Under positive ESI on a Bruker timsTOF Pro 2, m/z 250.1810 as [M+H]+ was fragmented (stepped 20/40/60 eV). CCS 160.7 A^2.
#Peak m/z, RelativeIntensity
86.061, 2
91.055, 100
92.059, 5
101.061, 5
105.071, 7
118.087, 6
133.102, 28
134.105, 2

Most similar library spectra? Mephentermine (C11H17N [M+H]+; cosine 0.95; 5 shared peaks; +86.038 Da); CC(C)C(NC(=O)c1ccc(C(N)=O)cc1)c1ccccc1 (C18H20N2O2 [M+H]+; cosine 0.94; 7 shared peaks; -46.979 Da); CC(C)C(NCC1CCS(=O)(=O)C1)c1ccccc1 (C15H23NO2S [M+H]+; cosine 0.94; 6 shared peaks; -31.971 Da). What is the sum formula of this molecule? C15H23NO2. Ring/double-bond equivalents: 5. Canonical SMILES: COC(C)CC(=O)NC(c1ccccc1)C(C)C.
